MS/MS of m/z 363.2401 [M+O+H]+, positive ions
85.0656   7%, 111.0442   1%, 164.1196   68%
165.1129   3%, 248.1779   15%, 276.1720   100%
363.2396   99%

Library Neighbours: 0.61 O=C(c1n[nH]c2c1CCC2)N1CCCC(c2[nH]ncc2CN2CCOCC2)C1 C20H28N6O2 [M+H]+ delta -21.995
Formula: C19H30N4O2
Fragments: 276.1720 C15H22N3O2+, 248.1779 C14H22N3O+, 164.1196 C9H14N3+, 85.0656 C5H9O+
Smiles: O=C(C1OCCC1C)N1CCCC(c2[nH]ncc2CN2CCCC2)C1
Name: rac-1-[(2R,3S)-3-methyloxolane-2-carbonyl]-3-{4-[(pyrrolidin-1-yl)methyl]-1H-pyrazol-5-yl}piperidine
Instrument: Bruker timsTOF Pro 2
Collision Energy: 20 eV
Ccs: 183.5
